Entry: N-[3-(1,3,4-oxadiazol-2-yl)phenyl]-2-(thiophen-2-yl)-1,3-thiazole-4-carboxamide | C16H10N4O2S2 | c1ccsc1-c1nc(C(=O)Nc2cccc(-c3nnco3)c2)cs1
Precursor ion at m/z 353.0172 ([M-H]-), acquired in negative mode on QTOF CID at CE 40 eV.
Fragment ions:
117.0464:7[C7H5N2-] 143.0256:24[C8H3N2O-] 165.9789:100[C7H4NS2-] 310.0120:32
